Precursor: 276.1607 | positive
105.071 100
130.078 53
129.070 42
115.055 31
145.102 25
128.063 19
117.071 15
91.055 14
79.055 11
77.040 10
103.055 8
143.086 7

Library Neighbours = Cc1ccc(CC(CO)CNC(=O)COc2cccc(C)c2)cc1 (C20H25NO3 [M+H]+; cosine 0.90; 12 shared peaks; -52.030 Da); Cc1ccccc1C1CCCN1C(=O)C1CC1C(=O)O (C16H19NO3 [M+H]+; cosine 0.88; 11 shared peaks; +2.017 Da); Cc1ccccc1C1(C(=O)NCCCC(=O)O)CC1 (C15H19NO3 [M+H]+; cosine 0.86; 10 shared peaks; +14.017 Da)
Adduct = [M+H]+
Neutral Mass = 275.1521
Formula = C16H21NO3
Smiles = Cc1ccc2c(c1)C(NC(=O)C1(O)CCOC1)CCC2
Instrument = Bruker timsTOF Pro 2
Collision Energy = 60 eV
